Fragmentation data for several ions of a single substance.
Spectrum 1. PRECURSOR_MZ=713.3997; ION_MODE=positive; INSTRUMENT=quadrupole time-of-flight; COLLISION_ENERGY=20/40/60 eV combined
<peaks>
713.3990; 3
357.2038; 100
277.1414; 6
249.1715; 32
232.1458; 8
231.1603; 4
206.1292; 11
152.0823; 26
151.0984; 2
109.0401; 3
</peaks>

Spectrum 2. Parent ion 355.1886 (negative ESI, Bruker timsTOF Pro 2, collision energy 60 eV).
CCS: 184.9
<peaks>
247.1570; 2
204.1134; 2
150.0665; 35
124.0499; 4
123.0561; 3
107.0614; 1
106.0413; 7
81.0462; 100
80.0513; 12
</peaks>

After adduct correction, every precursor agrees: 356.1962 from 713.3997 as [2M+H]+, 356.1959 from 355.1886 as [M-H]-.
formula	C18H24N6O2
fragments	from the [2M+H]+ precursor, 357.2038 C18H25N6O2+; 249.1715 C13H21N4O+; 232.1458 C13H18N3O+; 206.1292 C11H16N3O+; 152.0823 C7H10N3O+
smiles	Cc1cn[nH]c1C(=O)N1CCN(C(=O)c2[nH]ncc2C)C2CCCCC21
